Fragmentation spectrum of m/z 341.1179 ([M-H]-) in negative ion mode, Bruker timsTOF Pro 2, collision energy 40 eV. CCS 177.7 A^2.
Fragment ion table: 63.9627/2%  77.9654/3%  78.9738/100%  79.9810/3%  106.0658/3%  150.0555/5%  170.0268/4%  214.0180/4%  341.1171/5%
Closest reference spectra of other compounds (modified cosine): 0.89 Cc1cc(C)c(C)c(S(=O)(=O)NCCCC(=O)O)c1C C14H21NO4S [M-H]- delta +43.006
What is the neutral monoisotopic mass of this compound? 342.1249
Proposed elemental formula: C15H22N2O5S
Which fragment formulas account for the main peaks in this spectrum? 170.0268 C7H8NO2S-, 78.9738 HNO2S-, 77.9654 NO2S-
m/z 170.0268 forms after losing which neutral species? C8H13NO3
2D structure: COCC1CN(C(=O)c2cccc(CS(N)(=O)=O)c2)CC(C)O1
